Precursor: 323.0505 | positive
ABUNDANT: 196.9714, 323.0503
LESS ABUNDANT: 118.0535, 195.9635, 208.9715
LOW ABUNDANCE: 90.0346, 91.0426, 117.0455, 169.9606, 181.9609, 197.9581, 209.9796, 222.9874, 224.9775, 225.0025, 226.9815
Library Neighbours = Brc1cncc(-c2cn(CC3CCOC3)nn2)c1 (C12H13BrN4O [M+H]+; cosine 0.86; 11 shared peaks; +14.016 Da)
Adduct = [M+H]+
Neutral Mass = 322.0429
Formula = C13H15BrN4O
Precursor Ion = C13H16BrN4O+
Smiles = OC1(CCn2cc(-c3cncc(Br)c3)nn2)CCC1
Name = 1-{2-[4-(5-bromopyridin-3-yl)-1H-1,2,3-triazol-1-yl]ethyl}cyclobutan-1-ol
Instrument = Bruker timsTOF Pro 2
Collision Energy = stepped 20/40/60 eV
Ccs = 173.2
